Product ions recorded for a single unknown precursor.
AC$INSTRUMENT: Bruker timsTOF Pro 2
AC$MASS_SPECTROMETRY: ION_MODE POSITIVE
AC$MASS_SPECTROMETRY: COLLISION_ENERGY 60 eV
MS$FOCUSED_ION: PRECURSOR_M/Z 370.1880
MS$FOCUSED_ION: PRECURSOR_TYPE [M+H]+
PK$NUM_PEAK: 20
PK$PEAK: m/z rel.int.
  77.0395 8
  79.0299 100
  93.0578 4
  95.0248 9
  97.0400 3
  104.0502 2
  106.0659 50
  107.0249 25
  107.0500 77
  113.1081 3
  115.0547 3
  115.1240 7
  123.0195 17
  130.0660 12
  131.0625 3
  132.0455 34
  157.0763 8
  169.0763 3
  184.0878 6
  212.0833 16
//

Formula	C19H23N5O3
Name	5-({4-[(4-ethylpiperazin-1-yl)methyl]phenyl}carbamoyl)pyrazine-2-carboxylic acid
Smiles	C(c1ccc(NC(=O)c2cnc(C(=O)O)cn2)cc1)N1CCN(CC)CC1
